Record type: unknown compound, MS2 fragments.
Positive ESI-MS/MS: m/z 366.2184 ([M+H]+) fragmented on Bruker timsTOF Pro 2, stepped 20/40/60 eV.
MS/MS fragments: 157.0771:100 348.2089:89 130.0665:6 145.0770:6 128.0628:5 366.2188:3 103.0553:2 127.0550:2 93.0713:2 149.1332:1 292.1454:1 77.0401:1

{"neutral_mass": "365.2103", "precursor_ion": "C22H28N3O2+", "fragments": "348.2089 C22H26N3O+; 157.0771 C10H9N2+; 145.0770 C9H9N2+; 130.0665 C9H8N+", "formula": "C22H27N3O2", "rdbe": "11", "name": "2-(3-hydroxyadamantan-1-yl)-N-{[4-(1H-pyrazol-1-yl)phenyl]methyl}acetamide", "smiles": "O=C(CC12CC3CC(CC(O)(C3)C1)C2)NCc1ccc(-n2cccn2)cc1"}
